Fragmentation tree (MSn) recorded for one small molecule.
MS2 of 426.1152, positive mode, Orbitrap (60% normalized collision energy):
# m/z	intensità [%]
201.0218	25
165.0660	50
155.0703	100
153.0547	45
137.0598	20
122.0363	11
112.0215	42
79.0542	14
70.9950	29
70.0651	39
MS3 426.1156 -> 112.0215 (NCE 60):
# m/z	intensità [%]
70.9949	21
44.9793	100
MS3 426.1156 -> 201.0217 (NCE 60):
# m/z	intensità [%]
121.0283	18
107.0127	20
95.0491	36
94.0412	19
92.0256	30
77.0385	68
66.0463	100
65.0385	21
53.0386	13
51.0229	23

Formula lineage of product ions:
C18H24N3O5S2+ -(C13H18N2O5S)-> C5H6NS+
C18H24N3O5S2+ -(C10H15N3OS)-> C8H9O4S+
1. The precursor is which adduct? [M+H]+
2. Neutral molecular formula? C18H23N3O5S2
3. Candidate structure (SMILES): COc1ccc(S(=O)(=O)N2CCCC2C(=O)NCc2csc(C)n2)cc1OC
4. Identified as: 1-[(3,4-DIMETHOXYPHENYL)SULFONYL]-N-[(2-METHYL-1,3-THIAZOL-4-YL)METHYL]PROLINAMIDE
